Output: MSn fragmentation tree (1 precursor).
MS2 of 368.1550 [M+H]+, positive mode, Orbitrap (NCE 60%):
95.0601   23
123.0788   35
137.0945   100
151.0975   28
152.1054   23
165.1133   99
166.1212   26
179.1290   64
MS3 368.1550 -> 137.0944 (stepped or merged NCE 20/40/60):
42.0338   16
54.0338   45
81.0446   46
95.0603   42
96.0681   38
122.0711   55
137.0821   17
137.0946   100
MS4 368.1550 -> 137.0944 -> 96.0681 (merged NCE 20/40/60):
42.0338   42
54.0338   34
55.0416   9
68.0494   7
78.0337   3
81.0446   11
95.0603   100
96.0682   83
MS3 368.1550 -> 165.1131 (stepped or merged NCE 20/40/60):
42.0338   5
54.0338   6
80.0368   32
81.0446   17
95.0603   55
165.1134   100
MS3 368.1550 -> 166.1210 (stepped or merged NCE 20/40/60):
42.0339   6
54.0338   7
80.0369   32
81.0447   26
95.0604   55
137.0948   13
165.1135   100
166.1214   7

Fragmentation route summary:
C16H23FN5O2S+ -(C9H12FN2O2S)-> C7H11N3+ -(C2H3N)-> C5H8N2+
C16H23FN5O2S+ -(C8H10FNO2S)-> C8H13N4+
C16H23FN5O2S+ -(C8H9FNO2S)-> C8H14N4+
- Proposed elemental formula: C16H22FN5O2S
- Report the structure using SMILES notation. Cc1nc(NCCNS(=O)(=O)c2cc(F)ccc2C)cc(N(C)C)n1
